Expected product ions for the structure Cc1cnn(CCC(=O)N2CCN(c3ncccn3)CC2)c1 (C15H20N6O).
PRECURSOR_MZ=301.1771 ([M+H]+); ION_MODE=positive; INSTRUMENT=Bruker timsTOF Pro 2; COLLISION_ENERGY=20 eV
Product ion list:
301.178,18 = C15H21N6O+
219.125,100 = C11H15N4O+
165.114,10 = C8H13N4+
137.072,99 = C7H9N2O+
83.061,8 = C4H7N2+
Ion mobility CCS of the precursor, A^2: 174.8
